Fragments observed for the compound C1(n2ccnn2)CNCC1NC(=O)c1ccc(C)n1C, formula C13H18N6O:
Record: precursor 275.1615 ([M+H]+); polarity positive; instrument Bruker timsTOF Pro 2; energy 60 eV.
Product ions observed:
{67.054=14|68.049=12 = C4H6N+|77.038=8 = C6H5+|80.049=5 = C5H6N+|93.057=7 = C6H7N+|94.065=35 = C6H8N+|96.080=9 = C6H10N+|122.060=100 = C7H8NO+}
CCS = 162.3
